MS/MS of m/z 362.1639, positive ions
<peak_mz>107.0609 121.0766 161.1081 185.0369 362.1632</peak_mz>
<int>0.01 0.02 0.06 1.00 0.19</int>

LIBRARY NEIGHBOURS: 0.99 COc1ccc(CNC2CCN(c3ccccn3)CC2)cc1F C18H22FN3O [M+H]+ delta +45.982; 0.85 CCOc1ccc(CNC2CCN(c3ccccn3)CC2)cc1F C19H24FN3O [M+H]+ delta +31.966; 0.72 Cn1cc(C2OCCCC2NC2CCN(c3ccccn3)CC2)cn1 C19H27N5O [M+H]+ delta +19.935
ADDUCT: [M+H]+
CANDIDATE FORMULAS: C11H26Cl2FN7O (+1.7 ppm), C19H24ClN3O2 (+2.5 ppm), C12H26F3N5S2 (-4.3 ppm), C17H28FNO2S2 (+5.7 ppm); 68 CHNOPSFCl formulas within 10 ppm
FORMULA: C19H24ClN3O2
FRAGMENTS: 185.0369 C9H10ClO2+, 161.1081 C10H13N2+
SMILES: COc1cc(CNC2CCN(c3ccccn3)CC2)cc(Cl)c1OC
INSTRUMENT: Bruker timsTOF Pro 2
COLLISION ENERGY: 20 eV
CCS: 180.9
